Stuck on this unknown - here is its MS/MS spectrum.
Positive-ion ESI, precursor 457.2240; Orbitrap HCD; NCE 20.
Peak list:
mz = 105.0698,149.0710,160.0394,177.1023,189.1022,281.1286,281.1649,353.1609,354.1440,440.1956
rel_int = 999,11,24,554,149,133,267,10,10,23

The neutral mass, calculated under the [M+H]+ assumption, is 457.2240 - 1.0073 = 456.2167 Da.
Of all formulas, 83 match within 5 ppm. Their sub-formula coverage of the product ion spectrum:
C18H30FN8O3P +1.0 ppm, 99%
C24H29FN4O4 -1.2 ppm, 98%
C27H28N4O3 +1.3 ppm, 98%
Result: C27H28N4O3 (+1.3 ppm, RDBE 16). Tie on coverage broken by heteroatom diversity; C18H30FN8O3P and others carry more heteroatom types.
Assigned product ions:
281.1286 C17H17N2O2+, loss of C10H12N2O
189.1022 C11H13N2O+, loss of C16H16N2O2
177.1023 C10H13N2O+, loss of C17H16N2O2
105.0698 C8H9+, loss of C19H20N4O3
Compound: Cc1ccc(CNC(=O)c2cccc(CNC(=O)Nc3ccc4c(c3)CCC(=O)N4C)c2)cc1; Formula: C27H28N4O3
